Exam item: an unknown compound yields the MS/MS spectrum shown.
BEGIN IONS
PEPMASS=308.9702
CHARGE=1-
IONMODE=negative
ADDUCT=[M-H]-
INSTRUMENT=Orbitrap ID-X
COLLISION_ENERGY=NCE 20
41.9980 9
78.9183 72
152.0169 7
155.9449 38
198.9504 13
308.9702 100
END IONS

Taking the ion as [M-H]-, the neutral mass is 308.9702 + 1.0073 = 309.9775 Da.
Elemental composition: C12H11BrN2OS, -0.2 ppm, RDBE 8.
Formulas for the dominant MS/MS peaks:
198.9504 C6H4BrN2O-, loss of C6H6S
155.9449 C5H3BrN-, loss of C7H7NOS
152.0169 C7H6NOS-, loss of C5H4BrN
78.9183 Br-, loss of C12H10N2OS; bromide
41.9980 CNO-, loss of C11H10BrNS; cyanate
Answer: C12H11BrN2OS, O=C(NCCc1cccs1)c1cncc(Br)c1
